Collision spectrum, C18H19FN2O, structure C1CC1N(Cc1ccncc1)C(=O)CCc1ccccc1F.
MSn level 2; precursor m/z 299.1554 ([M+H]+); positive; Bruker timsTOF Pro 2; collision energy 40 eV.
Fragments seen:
# mass Abund Ion
79.042 7 C5H5N+
80.049 13 C5H6N+
92.049 6 C6H6N+
93.057 100 C6H7N+
103.054 13 C8H7+
106.053 5 C6H6N2+
106.065 23 C7H8N+
107.062 13
109.045 18 C7H6F+
117.057 4 C8H7N+
119.061 4 C7H7N2+
120.068 2 C7H8N2+
120.081 14
123.061 32 C8H8F+
132.081 10 C9H10N+
133.077 24
147.093 3
148.100 20
149.107 18 C9H13N2+
299.155 5 C18H20FN2O+
Ion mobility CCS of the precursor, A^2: 167.3
